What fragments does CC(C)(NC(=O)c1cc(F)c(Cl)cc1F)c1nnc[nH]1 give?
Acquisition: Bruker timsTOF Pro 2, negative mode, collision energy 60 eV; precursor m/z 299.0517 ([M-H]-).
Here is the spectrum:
80.050:10 92.025:3 108.057:100 113.013:3 126.975:54 146.981:3 187.020:2
CCS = 165.4
